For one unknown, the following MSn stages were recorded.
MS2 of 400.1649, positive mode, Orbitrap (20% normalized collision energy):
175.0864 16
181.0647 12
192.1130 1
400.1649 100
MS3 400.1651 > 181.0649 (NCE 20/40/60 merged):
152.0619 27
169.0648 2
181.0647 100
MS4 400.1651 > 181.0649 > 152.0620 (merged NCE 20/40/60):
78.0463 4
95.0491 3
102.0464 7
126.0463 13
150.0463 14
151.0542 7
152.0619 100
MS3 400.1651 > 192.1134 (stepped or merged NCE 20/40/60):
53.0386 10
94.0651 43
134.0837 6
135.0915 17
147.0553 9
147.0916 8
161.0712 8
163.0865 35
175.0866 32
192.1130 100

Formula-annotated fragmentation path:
C24H22N3O3+ -(C11H13N3O2)-> C13H9O+ -(CHO)-> C12H8+
C24H22N3O3+ -(C14H8O2)-> C10H14N3O+
What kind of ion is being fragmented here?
[M+H]+
Neutral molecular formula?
C24H21N3O3
Putative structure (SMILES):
c1ccc2c(c1)C(C(=O)NCCc1nc(-c3ccco3)cn1C)c1ccccc1O2
